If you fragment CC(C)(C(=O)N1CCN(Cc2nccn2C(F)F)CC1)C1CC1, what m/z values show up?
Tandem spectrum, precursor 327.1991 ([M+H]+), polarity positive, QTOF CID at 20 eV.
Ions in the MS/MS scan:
**DOMINANT** 209.165 [C12H21N2O+], 327.200 [C16H25F2N4O+]
**INTERMEDIATE** 83.086 [C6H11+], 217.127 [C9H15F2N4+], 243.106 [C10H13F2N4O+]
**MINOR** 99.092 [C5H11N2+]
Collision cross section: 175.4
